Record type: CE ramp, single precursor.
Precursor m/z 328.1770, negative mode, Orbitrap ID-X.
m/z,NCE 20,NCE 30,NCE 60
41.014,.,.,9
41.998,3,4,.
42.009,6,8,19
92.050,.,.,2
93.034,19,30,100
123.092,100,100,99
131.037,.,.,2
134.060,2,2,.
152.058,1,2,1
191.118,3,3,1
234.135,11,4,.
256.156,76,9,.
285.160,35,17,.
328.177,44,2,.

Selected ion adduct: [M-H]-. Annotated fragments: 256.156 C14H18N5-, 234.135 C11H16N5O-, 93.034 C6H5O-. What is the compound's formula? C17H23N5O2. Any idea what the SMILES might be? CC(Oc1ccccc1)C(=O)NCc1nnnn1C1CCCCC1.
